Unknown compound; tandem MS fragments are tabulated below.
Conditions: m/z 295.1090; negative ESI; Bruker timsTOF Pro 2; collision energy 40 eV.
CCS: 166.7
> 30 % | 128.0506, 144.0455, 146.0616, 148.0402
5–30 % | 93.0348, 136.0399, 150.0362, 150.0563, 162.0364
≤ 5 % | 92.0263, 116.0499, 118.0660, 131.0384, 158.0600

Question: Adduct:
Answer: [M-H]-
Question: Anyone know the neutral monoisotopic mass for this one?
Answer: 296.1161
Question: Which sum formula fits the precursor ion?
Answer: C17H15N2O3-
Question: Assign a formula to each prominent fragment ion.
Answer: 146.0616 C9H8NO-; 144.0455 C9H6NO-; 128.0506 C9H6N-
Question: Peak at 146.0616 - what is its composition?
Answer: C9H8NO-
Question: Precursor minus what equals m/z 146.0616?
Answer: C8H7NO2
Question: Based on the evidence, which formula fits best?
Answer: C17H16N2O3
Question: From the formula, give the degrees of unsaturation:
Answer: 11
Question: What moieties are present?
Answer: amide; lactam; phenol; benzene ring
Question: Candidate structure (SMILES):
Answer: O=C1CC(CNC(=O)c2cccc(O)c2)c2ccccc2N1
